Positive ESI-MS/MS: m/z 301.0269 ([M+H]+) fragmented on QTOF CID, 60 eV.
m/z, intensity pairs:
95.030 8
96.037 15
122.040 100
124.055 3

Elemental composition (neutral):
C9H8F4N2O3S
SMILES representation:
NC(=O)CNc1ccc(F)cc1S(=O)(=O)C(F)(F)F
